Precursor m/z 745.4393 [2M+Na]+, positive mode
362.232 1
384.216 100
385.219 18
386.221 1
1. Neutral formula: C21H31NO4
2. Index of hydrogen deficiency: 7
3. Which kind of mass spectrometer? Bruker timsTOF Pro 2
4. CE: 40 eV
5. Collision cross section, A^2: 260.3
